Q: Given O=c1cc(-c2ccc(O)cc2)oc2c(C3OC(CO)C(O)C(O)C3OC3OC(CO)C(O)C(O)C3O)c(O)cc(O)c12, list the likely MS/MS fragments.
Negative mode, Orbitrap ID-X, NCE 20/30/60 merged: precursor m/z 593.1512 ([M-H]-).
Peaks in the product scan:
293.044 [100] C17H9O5-
59.013 [71] C2H3O2-
413.086 [63] C21H17O9-
89.024 [29] C3H5O3-
101.024 [28] C4H5O3-
71.014 [24] C3H3O2-
593.149 [19] C27H29O15-
119.035 [16] C4H7O4-
285.039 [14] C15H9O6-
175.003 [11] C9H3O4-
113.024 [11] C5H5O3-
281.044 [8] C16H9O5-
